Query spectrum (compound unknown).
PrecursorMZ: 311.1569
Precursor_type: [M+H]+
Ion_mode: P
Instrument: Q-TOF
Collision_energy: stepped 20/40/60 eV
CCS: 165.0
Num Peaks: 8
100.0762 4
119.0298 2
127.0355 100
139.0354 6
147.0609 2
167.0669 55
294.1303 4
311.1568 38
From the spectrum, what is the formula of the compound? C16H20F2N2O2. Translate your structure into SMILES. NCC1CN(C(=O)C2(c3c(F)cccc3F)CCC2)CCO1.
